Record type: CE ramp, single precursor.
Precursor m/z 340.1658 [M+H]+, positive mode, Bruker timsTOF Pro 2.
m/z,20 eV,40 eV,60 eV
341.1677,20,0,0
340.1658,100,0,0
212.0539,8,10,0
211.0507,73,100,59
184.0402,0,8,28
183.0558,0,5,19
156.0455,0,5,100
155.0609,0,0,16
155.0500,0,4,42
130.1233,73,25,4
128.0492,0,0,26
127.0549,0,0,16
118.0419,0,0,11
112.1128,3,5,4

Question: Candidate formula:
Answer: C19H21N3O3
Question: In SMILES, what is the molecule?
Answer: OCC1CCCCN(C(=O)c2c[nH]nc2-c2cc3ccccc3o2)C1
